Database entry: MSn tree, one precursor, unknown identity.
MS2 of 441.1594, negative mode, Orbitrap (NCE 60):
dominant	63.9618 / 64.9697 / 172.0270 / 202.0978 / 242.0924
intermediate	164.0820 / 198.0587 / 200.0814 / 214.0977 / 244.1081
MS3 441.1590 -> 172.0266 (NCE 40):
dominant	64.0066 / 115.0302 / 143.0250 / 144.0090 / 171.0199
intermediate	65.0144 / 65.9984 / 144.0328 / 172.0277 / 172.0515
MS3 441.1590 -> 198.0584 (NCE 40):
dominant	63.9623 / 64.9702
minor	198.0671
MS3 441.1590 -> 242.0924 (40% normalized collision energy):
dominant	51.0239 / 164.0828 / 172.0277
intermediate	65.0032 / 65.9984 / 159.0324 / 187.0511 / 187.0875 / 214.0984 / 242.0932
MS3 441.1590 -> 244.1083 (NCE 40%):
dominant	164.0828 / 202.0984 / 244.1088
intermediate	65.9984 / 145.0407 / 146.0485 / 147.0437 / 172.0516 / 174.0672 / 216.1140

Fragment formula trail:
C22H25N4O4S- -(C13H13N3O2)-> C9H12NO2S-
C22H25N4O4S- -(C9H13NO2S)-> C13H12N3O2-
C22H25N4O4S- -(C9H11NO2S)-> C13H14N3O2-
{"adduct": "[M-H]-", "formula": "C22H26N4O4S", "smiles": "Cc1oc(-c2[nH]ncc2C(=O)N2CCCC2)cc1S(=O)(=O)NCCCc1ccccc1", "name": "2-METHYL-N-(3-PHENYLPROPYL)-5-[4-(PYRROLIDINE-1-CARBONYL)-1H-PYRAZOL-5-YL]FURAN-3-SULFONAMIDE"}
